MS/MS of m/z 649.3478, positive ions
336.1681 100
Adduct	[2M+Na]+
Formula	C18H23N3O2
Fragments	336.1681 C18H23N3NaO2+
Instrument	Bruker timsTOF Pro 2
Collision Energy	20 eV
Ccs	263.3
